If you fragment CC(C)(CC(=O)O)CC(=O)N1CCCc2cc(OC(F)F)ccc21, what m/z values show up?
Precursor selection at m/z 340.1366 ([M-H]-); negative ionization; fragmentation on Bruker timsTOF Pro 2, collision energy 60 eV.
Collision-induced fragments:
mz,intensity,formula
97.0660,125,C6H9O-
119.0503,26,C8H7O-
130.0654,67,C9H8N-
144.0465,241,
146.0612,999,C9H8NO-
147.0691,705,C9H9NO-
198.0720,164,
Collision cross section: 181.8
